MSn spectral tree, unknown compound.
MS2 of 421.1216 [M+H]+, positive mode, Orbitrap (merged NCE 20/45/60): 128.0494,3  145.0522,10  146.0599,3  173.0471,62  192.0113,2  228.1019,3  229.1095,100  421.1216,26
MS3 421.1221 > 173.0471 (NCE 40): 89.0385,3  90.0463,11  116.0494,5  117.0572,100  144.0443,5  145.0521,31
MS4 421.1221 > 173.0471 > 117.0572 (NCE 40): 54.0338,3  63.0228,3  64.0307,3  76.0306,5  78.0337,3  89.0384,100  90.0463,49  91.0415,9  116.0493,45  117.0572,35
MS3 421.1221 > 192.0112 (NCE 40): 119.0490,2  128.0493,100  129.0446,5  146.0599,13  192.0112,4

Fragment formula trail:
C23H21N2O4S+ -(C13H14NO2S)-> C10H7NO2+ -(C2O2)-> C8H7N+
C23H21N2O4S+ -(C14H15NO2)-> C9H6NO2S+
FORMULA	C23H20N2O4S
SMILES	CC1(C)CC(=O)c2c(oc3ccc(NS(=O)(=O)c4cccc5cccnc45)cc23)C1
